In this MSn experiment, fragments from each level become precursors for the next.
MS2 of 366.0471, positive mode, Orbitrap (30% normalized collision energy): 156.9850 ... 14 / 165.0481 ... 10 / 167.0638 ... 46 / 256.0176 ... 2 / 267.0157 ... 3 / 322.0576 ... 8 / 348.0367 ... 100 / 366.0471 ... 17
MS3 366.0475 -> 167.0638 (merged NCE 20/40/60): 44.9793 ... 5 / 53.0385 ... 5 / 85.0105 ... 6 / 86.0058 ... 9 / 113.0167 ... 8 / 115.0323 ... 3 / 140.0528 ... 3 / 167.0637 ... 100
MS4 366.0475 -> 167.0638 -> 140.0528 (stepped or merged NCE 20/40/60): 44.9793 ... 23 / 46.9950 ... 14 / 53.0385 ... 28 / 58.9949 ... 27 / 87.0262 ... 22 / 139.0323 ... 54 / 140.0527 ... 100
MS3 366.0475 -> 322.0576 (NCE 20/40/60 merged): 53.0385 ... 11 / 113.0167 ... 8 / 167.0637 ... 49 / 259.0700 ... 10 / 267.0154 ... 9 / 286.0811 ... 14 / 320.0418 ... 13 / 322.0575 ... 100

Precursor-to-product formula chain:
C16H14ClFN3O2S+ -(C8H3ClFNO2)-> C8H11N2S+ -(CHN)-> C7H10NS+
C16H14ClFN3O2S+ -(CO2)-> C15H14ClFN3S+
Question: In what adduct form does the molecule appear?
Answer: [M+H]+
Question: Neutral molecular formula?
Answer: C16H13ClFN3O2S
Question: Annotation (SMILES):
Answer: Cc1nc2sc(C)c(C)n2c(=O)c1NC(=O)c1c(F)cccc1Cl
